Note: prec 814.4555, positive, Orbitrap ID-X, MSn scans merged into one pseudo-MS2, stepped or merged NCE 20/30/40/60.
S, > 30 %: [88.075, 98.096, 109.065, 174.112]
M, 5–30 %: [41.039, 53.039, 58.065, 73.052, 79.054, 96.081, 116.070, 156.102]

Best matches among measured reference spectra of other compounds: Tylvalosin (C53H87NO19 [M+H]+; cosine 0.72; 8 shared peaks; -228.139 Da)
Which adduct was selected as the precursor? [M+H]+
Which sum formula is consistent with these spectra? C41H67NO15
Annotated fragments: 174.112 C8H16NO3+; 109.065 C7H9O+; 88.075 C4H10NO+
Structure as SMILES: CCC(=O)OC1CC(=O)OC(C)CC=CC=CC(O)C(C)CC(CC=O)C(OC2OC(C)C(OC3CC(C)(O)C(OC(=O)CC)C(C)O3)C(N(C)C)C2O)C1OC
What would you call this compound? Midecamycin
